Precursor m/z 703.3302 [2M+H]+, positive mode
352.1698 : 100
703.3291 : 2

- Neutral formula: C17H25N3O3S
- Precursor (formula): C34H51N6O6S2+
- How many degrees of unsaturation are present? 7
- MS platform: Bruker timsTOF Pro 2
- Collision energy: 20 eV
- Collision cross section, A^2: 256.1
